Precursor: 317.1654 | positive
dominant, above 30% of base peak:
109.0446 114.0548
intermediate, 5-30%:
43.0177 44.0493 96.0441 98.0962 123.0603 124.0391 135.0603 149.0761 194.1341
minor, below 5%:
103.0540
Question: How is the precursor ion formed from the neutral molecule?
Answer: [M+H]+
Question: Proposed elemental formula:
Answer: C18H21FN2O2
Question: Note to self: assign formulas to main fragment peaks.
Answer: 149.0761 C10H10F+; 135.0603 C9H8F+; 109.0446 C7H6F+
Question: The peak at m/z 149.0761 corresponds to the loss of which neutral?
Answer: C8H12N2O2
Question: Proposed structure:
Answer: Cc1cc(CC(=O)N2CCCC(c3ccc(F)cc3)CC2)no1
Question: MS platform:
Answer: Orbitrap ID-X
Question: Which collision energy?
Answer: NCE 60%
